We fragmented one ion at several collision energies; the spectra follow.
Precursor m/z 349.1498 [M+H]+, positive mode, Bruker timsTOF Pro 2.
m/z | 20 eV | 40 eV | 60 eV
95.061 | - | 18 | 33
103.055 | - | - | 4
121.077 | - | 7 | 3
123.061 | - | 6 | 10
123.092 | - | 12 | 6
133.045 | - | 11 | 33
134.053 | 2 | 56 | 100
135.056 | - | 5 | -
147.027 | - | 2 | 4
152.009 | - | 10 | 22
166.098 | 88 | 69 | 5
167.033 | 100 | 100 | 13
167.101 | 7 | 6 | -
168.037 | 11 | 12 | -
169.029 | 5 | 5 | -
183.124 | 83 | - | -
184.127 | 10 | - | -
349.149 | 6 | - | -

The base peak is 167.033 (C9H8FS+) when the collision energy is low and 134.053 (C9H7F+) when it is high.
Can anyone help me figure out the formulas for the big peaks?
183.124 C8H15N4O+; 167.033 C9H8FS+; 166.098 C8H12N3O+; 152.009 C8H5FS+; 134.053 C9H7F+; 133.045 C9H6F+; 123.092 C7H11N2+; 123.061 C8H8F+
Formula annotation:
C17H21FN4OS
Structure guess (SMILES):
Cc1[nH]ncc1CCCNC(=O)NC1CCSc2c(F)cccc21
